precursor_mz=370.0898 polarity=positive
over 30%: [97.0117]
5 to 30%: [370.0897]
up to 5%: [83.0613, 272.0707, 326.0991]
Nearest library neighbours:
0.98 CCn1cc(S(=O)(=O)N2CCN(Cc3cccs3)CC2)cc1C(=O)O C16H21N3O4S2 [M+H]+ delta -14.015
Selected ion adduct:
[M+H]+
Chemical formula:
C15H19N3O4S2
Elemental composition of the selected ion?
C15H20N3O4S2+
Write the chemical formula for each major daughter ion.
97.0117 C5H5S+
Tentative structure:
Cn1cc(S(=O)(=O)N2CCN(Cc3cccs3)CC2)cc1C(=O)O
Instrument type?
Bruker timsTOF Pro 2
Energy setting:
stepped 20/40/60 eV
CCS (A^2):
185.3
